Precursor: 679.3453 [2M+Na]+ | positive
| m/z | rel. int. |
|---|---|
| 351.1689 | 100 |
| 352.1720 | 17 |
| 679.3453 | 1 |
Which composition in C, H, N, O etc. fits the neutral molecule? C19H24N2O3. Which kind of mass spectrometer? Bruker timsTOF Pro 2. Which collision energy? 20/40/60 eV combined. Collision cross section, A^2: 257.0.
